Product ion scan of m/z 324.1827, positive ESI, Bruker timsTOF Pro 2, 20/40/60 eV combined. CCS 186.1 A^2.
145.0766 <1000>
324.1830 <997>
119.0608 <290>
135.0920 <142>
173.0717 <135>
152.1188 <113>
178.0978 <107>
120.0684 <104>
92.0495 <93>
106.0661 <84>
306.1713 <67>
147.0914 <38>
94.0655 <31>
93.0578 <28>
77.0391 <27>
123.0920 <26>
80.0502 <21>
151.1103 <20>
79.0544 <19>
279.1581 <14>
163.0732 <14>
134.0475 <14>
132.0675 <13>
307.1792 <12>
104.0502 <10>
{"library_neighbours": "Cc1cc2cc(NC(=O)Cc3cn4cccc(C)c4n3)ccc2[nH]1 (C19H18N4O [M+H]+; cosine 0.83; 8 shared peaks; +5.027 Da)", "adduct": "[M+H]+", "formula": "C18H21N5O", "name": "N-{[2-(dimethylamino)pyridin-4-yl]methyl}-2-{8-methylimidazo[1,2-a]pyridin-2-yl}acetamide", "smiles": "Cc1cccn2cc(CC(=O)NCc3ccnc(N(C)C)c3)nc12"}
